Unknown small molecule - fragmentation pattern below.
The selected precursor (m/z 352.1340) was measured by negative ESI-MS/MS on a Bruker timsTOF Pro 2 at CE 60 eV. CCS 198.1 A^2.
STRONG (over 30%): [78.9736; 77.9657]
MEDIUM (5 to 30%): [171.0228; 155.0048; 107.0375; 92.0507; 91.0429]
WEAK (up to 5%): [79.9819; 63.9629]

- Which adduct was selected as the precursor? [M-H]-
- Assigned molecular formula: C16H23N3O4S
- Predicted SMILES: CCC1CCCC(NC(=O)C(=O)Nc2ccc(S(N)(=O)=O)cc2)C1
- What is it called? N-(3-ethylcyclohexyl)-N'-(4-sulfamoylphenyl)ethanediamide
